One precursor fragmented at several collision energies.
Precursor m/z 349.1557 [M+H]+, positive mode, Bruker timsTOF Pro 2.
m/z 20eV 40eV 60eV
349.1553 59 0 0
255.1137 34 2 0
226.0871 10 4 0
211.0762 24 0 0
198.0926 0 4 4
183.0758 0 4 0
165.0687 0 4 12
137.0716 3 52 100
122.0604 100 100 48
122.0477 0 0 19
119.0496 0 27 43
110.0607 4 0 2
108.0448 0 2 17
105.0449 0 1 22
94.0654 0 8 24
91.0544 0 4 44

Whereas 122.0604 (C7H8NO+) is the most intense fragment under gentle conditions, 137.0716 (C7H9N2O+) prevails under harsh ones.
{"formula": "C21H20N2O3", "smiles": "COc1ccc(CNC(=O)c2ccccc2COc2ccccc2)cn1"}
